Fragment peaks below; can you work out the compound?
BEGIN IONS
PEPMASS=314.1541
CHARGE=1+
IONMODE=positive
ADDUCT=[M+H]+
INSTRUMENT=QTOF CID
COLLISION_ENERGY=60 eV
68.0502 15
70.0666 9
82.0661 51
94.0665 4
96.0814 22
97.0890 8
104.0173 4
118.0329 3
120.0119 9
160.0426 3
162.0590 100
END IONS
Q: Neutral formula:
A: C14H23N3O3S
Q: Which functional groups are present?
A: tertiary amine
Q: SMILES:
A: CC1CN(Cc2noc(C3CCCCC3)n2)CCS1(=O)=O
Q: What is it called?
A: 4-[(5-cyclohexyl-1,2,4-oxadiazol-3-yl)methyl]-2-methyl-1lambda6-thiomorpholine-1,1-dione
